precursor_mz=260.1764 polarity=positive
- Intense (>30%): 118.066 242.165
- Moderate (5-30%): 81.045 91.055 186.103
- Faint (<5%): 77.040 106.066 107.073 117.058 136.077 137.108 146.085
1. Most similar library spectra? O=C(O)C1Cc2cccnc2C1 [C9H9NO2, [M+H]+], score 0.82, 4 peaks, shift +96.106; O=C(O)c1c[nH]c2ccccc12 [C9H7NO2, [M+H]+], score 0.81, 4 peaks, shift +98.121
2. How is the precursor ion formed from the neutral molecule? [M+H]+
3. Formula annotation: C15H21N3O
4. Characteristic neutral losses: H2O (water) to 242.165
5. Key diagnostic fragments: 91.055 = benzyl/tropylium
6. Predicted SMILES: CC(C)Cn1cc(CNc2cccc(CO)c2)cn1
7. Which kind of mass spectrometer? Bruker timsTOF Pro 2
8. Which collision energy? 20/40/60 eV combined
9. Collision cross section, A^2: 163.8
